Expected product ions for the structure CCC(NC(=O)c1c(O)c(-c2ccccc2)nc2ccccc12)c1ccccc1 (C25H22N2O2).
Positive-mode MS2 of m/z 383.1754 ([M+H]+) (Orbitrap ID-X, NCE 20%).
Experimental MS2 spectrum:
+++, over 30% at m/z 248.0709 [C16H10NO2+].
++, 5 to 30% at m/z 119.0854 [C9H11+] / 136.1121 [C9H14N+] / 265.0976 [C16H13N2O2+] / 266.0816 / 383.1760 [C25H23N2O2+].
+, up to 5% at m/z 91.0541 [C7H7+] / 247.0871 [C16H11N2O+].
